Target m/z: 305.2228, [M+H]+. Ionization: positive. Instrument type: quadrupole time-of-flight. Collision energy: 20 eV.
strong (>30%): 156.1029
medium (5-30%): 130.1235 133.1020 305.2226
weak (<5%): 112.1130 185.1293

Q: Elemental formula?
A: C18H28N2O2
Q: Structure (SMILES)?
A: Cc1cc(C)c(CNC(=O)N2CCC(C)(CO)CC2)c(C)c1
